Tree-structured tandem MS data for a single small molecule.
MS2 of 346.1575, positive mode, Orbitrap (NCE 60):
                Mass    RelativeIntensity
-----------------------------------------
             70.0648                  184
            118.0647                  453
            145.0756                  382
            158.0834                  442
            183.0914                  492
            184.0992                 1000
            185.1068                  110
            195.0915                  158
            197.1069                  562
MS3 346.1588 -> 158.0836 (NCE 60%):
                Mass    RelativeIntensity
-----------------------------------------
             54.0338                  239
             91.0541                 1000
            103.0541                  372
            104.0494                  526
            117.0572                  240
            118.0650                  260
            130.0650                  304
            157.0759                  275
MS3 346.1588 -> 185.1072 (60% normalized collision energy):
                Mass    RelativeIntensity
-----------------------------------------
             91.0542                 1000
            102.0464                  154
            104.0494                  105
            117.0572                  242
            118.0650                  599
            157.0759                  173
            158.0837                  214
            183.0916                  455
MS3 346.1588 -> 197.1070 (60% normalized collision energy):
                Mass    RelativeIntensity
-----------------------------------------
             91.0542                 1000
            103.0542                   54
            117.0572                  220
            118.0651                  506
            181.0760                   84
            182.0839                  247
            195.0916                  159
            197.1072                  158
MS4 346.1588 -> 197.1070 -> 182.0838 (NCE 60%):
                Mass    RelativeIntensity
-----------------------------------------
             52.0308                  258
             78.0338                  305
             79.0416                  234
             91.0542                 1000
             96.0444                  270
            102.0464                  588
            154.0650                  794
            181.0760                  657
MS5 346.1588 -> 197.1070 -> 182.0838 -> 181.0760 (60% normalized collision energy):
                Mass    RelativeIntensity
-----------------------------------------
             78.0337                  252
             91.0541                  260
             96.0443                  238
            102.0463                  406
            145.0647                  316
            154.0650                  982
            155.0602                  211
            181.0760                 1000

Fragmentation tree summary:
C18H24N3O2S+ -(C8H14NO2S)-> C10H10N2+
C18H24N3O2S+ -(C6H11NO2S)-> C12H13N2+
C18H24N3O2S+ -(C5H11NO2S)-> C13H13N2+ -(CH3)-> C12H10N2+ -(H)-> C12H9N2+
What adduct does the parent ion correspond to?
[M+H]+
Molecular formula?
C18H23N3O2S
What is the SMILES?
O=S(=O)(CCC1CC1)N1CCCC1c1ncc(-c2ccccc2)[nH]1
